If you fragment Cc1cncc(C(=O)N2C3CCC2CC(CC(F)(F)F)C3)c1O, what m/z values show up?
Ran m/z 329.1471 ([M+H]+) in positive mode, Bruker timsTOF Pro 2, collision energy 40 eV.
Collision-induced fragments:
Product m/z  I
92.0503      7
108.0453     6
136.0402     96
177.0895     27
194.1161     100
